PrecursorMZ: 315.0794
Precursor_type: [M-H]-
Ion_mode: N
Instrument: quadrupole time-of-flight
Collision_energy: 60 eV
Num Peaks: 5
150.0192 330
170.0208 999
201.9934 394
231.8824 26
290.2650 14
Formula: C14H15F3N2OS
Fragments: 201.9934 C8H3F3NS-; 170.0208 C8H3F3N-
Smiles: CC(C)(C)NC(=O)CSc1ccc(C#N)c(C(F)(F)F)c1
